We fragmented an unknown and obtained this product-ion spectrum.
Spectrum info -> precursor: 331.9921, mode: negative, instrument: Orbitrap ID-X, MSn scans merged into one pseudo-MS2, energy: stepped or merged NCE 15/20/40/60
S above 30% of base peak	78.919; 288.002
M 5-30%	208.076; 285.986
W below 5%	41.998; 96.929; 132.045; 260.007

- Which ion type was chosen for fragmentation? [M-H]-
- neutral_monoisotopic_mass: 333.0001
- What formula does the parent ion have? C15H11BrNO3-
- Structurally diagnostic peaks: 78.919 = bromide
- Top-ranked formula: C15H12BrNO3
- What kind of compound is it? Benzene and substituted derivatives / Benzophenones
- Which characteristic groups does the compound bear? carboxylic acid; ketone; aniline nitrogen; benzene ring; aryl bromide
- Predicted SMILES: Nc1c(CC(=O)O)cccc1C(=O)c1ccc(Br)cc1
- Identify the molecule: Bromfenac
